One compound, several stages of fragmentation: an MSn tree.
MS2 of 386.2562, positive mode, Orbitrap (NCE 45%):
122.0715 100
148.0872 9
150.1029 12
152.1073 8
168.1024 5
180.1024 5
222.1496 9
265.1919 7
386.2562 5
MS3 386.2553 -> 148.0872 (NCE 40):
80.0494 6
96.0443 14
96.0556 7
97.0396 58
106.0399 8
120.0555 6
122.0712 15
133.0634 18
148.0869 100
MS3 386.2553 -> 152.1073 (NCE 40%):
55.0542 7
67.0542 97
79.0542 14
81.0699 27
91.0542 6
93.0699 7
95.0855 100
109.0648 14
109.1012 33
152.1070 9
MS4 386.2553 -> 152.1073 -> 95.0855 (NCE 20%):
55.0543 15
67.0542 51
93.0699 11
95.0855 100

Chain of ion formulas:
C21H32N5O2+ -(C13H22N2O2)-> C8H10N3+
C21H32N5O2+ -(C12H18N4O)-> C9H14NO+ -(C2H3NO)-> C7H11+
{"adduct": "[M+H]+", "formula": "C21H31N5O2", "class": "Piperazines", "smiles": "O=C1CC2(CCCC2)CC(=O)N1CCCCN1CCN(c2ncccn2)CC1", "name": "buspirone"}
